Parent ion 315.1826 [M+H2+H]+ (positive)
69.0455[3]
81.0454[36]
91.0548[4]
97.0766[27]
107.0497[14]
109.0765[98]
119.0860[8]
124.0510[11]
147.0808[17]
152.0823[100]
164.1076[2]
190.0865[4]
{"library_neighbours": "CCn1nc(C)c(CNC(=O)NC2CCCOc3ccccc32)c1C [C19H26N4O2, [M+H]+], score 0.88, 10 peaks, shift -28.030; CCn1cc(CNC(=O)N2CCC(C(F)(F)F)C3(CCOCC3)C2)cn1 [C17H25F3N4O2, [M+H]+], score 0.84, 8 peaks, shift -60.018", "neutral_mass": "312.1586", "candidate_formulas": "C10H20N10S (+1.2 ppm), C17H20N4O2 (+3.4 ppm), C22H20N2 (-9.5 ppm); 31 CHNOPSFCl formulas within 10 ppm", "formula": "C17H20N4O2", "fragments": "152.0823 C7H10N3O+, 147.0808 C10H11O+, 119.0860 C9H11+, 109.0765 C6H9N2+, 91.0548 C7H7+", "smiles": "Cc1c(CNC(=O)c2cn(C(C)(C)C)nn2)oc2ccccc12", "instrument": "Bruker timsTOF Pro 2", "collision_energy": "40 eV", "ccs": "173.4"}
